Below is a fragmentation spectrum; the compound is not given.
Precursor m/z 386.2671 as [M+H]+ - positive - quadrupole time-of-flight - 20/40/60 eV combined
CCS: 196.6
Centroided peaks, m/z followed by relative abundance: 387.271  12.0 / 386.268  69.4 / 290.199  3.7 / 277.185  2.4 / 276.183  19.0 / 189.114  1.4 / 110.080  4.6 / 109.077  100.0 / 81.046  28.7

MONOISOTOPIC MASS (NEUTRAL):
385.2590
Molecular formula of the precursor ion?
C20H32N7O+
Base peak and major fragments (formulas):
290.199 C15H24N5O+; 276.183 C14H22N5O+; 109.077 C6H9N2+; 81.046 C4H5N2+
m/z 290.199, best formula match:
C15H24N5O+
Lost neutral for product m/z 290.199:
C5H8N2
Formula:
C20H31N7O
How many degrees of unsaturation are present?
9
List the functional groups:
amide, primary amine, aniline nitrogen, pyrrolidine, pyrazole, pyrimidine
Resolved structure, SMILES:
CCn1cc(CN(C(=O)c2nc(C)c(C)c(N3CCC(N)C3)n2)C(C)C)cn1
